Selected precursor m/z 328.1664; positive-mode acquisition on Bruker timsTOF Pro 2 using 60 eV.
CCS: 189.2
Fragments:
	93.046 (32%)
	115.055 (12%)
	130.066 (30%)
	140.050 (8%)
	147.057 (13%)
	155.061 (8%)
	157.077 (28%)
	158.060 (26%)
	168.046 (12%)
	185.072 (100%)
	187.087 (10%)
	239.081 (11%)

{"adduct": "[M+H]+", "precursor_ion": "C18H22N3O3+", "fragments": "187.087 C11H11N2O+; 185.072 C11H9N2O+; 168.046 C11H6NO+; 158.060 C10H8NO+; 157.077 C10H9N2+; 147.057 C8H7N2O+; 140.050 C10H6N+; 93.046 C5H5N2+", "formula": "C18H21N3O3", "smiles": "CCC(CC)C(=O)Nc1ccc(Oc2cccc(C(N)=O)c2)nc1"}
